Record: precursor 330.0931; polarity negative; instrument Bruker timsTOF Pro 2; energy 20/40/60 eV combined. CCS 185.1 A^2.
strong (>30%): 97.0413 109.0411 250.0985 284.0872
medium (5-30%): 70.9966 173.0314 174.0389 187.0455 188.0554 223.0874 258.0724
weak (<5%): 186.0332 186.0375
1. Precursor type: [M+HCOO]-
2. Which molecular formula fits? C15H15N3OS
3. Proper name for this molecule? 1-[(4-methyl-2-phenyl-1,3-thiazol-5-yl)methyl]-3-(prop-2-yn-1-yl)urea
4. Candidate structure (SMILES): C#CCNC(=O)NCc1sc(-c2ccccc2)nc1C
